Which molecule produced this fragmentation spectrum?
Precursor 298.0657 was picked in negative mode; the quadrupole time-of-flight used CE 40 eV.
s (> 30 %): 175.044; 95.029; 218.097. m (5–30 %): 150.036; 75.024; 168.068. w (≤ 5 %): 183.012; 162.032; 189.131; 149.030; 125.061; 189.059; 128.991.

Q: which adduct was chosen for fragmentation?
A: [M-H]-
Q: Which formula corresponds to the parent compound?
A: C14H15ClFNO3
Q: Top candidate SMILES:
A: O=C(NC1(C(=O)O)CCCCC1)c1cccc(F)c1Cl
Q: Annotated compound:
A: 1-(2-chloro-3-fluorobenzamido)cyclohexane-1-carboxylic acid
